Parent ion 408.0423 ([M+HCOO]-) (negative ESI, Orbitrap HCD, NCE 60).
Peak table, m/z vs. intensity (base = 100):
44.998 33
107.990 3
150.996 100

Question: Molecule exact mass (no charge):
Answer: 363.0444
Question: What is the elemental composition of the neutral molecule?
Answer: C16H14ClN3O3S
Question: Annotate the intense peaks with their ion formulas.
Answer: 150.996 C8H4ClO-
Question: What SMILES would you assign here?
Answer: COc1cc(Cl)ccc1C(=O)NCCn1cnc2ccsc2c1=O
